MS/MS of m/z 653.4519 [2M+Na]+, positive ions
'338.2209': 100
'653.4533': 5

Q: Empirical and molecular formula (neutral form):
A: C19H29N3O
Q: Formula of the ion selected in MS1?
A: C38H58N6NaO2+
Q: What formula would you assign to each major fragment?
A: 338.2209 C19H29N3NaO+
Q: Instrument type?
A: Bruker timsTOF Pro 2
Q: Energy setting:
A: 20 eV
Q: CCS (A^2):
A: 266.3
